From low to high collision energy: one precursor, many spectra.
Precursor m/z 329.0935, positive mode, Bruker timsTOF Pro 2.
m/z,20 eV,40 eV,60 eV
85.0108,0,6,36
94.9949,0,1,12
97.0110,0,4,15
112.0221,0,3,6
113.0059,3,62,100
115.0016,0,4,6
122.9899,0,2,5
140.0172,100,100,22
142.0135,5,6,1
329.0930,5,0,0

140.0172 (C6H6NOS+) dominates at low energy and 113.0059 (C5H5OS+) at high energy.
adduct	[M+H]+
formula	C15H15F3N2OS
smiles	CN(Cc1ccc(C(F)(F)F)cc1)Cc1cc(C(N)=O)cs1
name	5-{[methyl({[4-(trifluoromethyl)phenyl]methyl})amino]methyl}thiophene-3-carboxamide
